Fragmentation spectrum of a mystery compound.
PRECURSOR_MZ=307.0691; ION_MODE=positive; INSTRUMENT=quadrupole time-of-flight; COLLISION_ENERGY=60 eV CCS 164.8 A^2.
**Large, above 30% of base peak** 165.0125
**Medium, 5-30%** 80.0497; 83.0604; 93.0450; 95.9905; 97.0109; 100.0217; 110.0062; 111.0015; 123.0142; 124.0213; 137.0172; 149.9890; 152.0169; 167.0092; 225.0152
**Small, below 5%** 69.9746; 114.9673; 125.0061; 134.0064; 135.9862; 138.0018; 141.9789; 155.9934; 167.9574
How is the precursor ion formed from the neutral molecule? [M+H]+
What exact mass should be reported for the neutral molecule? 306.0609
Which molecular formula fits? C13H14N4OS2
Moieties: thioether; thiophene; imidazole; pyrimidine
Report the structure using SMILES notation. n1(CCSc2nc3ccsc3c(=O)n2C)ccnc1C
